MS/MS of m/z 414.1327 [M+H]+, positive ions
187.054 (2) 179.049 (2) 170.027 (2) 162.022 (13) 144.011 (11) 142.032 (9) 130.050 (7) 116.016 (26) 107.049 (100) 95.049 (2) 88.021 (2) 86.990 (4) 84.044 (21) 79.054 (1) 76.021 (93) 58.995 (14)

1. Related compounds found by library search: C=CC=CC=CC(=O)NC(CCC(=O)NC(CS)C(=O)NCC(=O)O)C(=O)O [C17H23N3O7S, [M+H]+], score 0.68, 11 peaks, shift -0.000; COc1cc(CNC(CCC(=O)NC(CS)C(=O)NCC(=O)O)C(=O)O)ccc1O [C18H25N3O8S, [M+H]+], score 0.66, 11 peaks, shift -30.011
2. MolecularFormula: C17H23N3O7S
3. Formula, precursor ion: C17H24N3O7S+
4. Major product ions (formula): 162.022 C5H8NO3S+; 116.016 C4H6NOS+; 107.049 C7H7O+; 84.044 C4H6NO+; 58.995 C2H3S+
5. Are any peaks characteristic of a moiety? 107.049 = hydroxybenzyl
6. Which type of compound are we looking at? Organic acids and derivatives / Carboxylic acids and derivatives
7. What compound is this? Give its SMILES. NC(CCC(=O)NC(CSCc1ccc(O)cc1)C(=O)NCC(=O)O)C(=O)O
8. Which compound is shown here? S-(4-Hydroxybenzyl)glutathione
9. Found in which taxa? Gastrodia elata
10. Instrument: Orbitrap ID-X
11. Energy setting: NCE 60
